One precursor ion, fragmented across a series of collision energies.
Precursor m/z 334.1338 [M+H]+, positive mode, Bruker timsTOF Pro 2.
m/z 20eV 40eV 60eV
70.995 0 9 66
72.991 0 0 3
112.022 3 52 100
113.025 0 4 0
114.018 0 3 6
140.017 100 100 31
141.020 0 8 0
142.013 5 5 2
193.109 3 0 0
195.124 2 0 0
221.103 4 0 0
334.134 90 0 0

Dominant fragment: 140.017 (C6H6NOS+) at low energy, 112.022 (C5H6NS+) at high energy.
Which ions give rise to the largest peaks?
140.017 C6H6NOS+; 112.022 C5H6NS+
Formula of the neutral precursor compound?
C15H19N5O2S
SMILES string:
COc1ccnc(N2CCN(C(=O)c3sc(C)nc3C)CC2)n1
